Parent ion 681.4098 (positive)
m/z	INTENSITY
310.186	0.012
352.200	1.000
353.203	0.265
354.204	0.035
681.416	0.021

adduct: [2M+Na]+
neutral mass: 329.2103
formula: C19H27N3O2
fragments: 352.200 C19H27N3NaO2+
instrument: Bruker timsTOF Pro 2
collision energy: 20/40/60 eV combined
ccs: 258.0
